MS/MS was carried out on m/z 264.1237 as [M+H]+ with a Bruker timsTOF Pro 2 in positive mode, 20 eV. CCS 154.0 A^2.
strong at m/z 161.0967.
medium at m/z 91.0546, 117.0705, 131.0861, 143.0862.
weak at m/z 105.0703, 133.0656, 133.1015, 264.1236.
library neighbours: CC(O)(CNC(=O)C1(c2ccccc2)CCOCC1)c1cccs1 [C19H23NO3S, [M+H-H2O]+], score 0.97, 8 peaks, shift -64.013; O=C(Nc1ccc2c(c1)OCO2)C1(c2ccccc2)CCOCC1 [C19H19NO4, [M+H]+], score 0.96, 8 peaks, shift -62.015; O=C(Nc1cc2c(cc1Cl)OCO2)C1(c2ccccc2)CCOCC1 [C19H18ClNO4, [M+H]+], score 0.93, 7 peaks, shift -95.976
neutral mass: 263.1158
formula: C14H17NO4
smiles: O=C(O)CNC(=O)C1(c2ccccc2)CCOCC1
